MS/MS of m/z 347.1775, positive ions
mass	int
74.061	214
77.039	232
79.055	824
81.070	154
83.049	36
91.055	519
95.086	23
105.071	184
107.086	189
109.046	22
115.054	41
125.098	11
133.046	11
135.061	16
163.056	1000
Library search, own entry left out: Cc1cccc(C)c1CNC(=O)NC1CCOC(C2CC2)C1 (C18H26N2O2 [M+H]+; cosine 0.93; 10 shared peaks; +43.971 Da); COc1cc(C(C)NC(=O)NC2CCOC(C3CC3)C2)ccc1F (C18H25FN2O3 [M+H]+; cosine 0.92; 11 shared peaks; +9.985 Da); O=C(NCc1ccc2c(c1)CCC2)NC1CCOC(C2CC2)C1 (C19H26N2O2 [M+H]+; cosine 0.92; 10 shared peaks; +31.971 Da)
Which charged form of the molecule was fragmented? [M+H]+
Candidate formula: C19H23FN2O3
Structure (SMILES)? Cc1c(CNC(=O)NC2CCOC(C3CC3)C2)oc2ccc(F)cc12
Instrument: Bruker timsTOF Pro 2
Energy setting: 40 eV
